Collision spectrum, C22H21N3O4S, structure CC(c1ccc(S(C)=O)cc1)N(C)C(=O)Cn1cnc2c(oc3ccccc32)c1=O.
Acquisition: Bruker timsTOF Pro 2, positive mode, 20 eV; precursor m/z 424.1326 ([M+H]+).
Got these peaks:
121.066, int 2.6
167.053, int 66.8 [C9H11OS+]
169.050, int 5.3
227.046, int 89.9 [C12H7N2O3+]
258.088, int 100.0 [C13H12N3O3+]
424.132, int 22.6 [C22H22N3O4S+]
Ion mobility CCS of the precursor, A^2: 189.1
